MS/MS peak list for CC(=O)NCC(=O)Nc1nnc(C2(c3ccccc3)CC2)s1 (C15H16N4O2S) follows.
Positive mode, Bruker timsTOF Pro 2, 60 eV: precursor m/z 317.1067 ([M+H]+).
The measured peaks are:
(189.0364 53)|(176.0536 6)|(149.0426 5)|(148.0233 12)|(147.0272 17)|(147.0141 13)|(146.0068 8)|(143.0734 50)|(142.0654 13)|(140.0498 4)|(134.0195 8)|(130.0658 12)|(129.0696 5)|(128.0621 8)|(120.0034 20)|(117.0693 80) [C9H9+]|(115.0548 100) [C9H7+]|(103.0550 14) [C8H7+]|(91.0548 33) [C7H7+]|(75.0018 17)
